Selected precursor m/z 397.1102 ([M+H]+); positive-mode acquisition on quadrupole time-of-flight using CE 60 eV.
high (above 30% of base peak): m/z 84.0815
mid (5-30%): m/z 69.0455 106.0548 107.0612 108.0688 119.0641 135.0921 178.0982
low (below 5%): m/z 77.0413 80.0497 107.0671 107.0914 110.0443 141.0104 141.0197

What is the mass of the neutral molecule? 396.1023. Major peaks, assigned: 178.0982 C9H12N3O+; 135.0921 C8H11N2+; 108.0688 C6H8N2+; 84.0815 C5H10N+; 69.0455 C3H5N2+. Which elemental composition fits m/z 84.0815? C5H10N+. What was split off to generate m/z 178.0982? C8H10ClNO2S. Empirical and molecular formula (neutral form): C17H21ClN4O3S. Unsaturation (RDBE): 9. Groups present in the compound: urea; benzene ring; piperidine; imidazole; aryl chloride. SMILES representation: CS(=O)(=O)c1ccc(CNC(=O)N2CCCCC2c2ncc[nH]2)cc1Cl. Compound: N-[(3-chloro-4-methanesulfonylphenyl)methyl]-2-(1H-imidazol-2-yl)piperidine-1-carboxamide.
